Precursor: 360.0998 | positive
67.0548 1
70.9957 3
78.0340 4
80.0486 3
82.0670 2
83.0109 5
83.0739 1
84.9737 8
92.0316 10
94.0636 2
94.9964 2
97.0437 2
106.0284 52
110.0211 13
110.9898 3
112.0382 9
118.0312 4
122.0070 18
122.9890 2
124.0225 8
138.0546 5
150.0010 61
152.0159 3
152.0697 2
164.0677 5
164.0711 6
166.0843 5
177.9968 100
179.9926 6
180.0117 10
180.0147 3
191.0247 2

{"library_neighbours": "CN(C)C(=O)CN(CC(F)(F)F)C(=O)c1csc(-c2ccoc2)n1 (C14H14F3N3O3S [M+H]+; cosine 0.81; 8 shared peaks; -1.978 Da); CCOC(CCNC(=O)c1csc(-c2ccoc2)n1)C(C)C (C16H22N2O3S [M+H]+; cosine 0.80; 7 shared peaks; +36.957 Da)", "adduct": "[M+H]+", "neutral_mass": "359.0915", "candidate_formulas": "C15H16F3N3O2S (+2.8 ppm), C10H17ClF3N7S (+5.1 ppm), C17H14F5NO2 (-5.4 ppm); 108 CHNOPSFCl formulas within 10 ppm", "formula": "C15H16F3N3O2S", "fragments": "177.9968 C8H4NO2S+; 150.0010 C7H4NOS+; 106.0284 C6H4NO+", "smiles": "O=C(NCC1CCN(CC(F)(F)F)C1)c1csc(-c2ccoc2)n1", "instrument": "Bruker timsTOF Pro 2", "collision_energy": "60 eV", "ccs": "178.1"}
